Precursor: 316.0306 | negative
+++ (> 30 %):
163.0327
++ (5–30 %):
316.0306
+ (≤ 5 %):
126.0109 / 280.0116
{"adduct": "[M-H]-", "formula": "C15H12ClN3OS", "groups": "urea, benzene ring, thiazole, aryl chloride", "smiles": "n1c(NC(=O)Nc2ccc(Cl)cc2)sc2cccc(C)c12", "instrument": "Orbitrap ID-X", "collision_energy": "stepped or merged NCE 15/20/60"}
